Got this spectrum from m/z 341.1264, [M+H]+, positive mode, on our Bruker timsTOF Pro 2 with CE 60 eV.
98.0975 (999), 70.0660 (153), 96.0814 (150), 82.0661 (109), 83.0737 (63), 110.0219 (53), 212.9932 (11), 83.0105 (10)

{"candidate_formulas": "C12H19F3N4O2S (+3.1 ppm), C15H24ClF2O2P (+6.1 ppm), C19H23Cl2F (+8.9 ppm), C19H17FN2O3 (-9.4 ppm); 71 CHNOPSFCl formulas within 10 ppm", "formula": "C12H19F3N4O2S", "fragments": "98.0975 C6H12N+, 96.0814 C6H10N+, 83.0737 C5H9N+, 82.0661 C5H8N+, 70.0660 C4H8N+", "smiles": "CN1CCC(N(C)S(=O)(=O)c2cnn(CC(F)(F)F)c2)CC1"}
